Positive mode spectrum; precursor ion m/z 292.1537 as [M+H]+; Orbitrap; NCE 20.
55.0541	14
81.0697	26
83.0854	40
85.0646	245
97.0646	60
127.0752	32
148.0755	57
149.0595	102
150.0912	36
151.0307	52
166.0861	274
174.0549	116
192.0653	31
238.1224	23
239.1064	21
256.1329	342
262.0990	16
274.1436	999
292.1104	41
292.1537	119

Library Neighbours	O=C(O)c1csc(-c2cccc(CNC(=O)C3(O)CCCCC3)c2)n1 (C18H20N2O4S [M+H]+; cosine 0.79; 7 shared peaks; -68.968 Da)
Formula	C16H21NO4
Fragments	274.1436 C16H20NO3+; 256.1329 C16H18NO2+; 166.0861 C9H12NO2+
